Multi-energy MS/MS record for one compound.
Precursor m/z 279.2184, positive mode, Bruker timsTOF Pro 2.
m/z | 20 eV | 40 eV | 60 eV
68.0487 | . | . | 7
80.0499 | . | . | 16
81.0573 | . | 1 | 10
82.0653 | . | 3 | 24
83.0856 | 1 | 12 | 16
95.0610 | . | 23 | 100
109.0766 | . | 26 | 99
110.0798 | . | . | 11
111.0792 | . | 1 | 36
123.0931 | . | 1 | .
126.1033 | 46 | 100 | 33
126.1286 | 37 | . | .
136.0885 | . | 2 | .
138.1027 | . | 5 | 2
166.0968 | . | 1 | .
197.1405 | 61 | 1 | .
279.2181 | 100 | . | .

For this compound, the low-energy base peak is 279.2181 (C15H27N4O+) and the high-energy base peak is 95.0610 (C5H7N2+).
adduct: [M+H]+
fragments: 197.1405 C9H17N4O+, 126.1286 C8H16N+, 126.1033 C6H12N3+, 111.0792 C7H11O+, 109.0766 C6H9N2+, 95.0610 C5H7N2+, 83.0856 C6H11+, 82.0653 C5H8N+
formula: C15H26N4O
name: 2-[cyclohexyl(methyl)amino]-N-(1,3,5-trimethyl-1H-pyrazol-4-yl)acetamide
smiles: Cc1nn(C)c(C)c1NC(=O)CN(C)C1CCCCC1
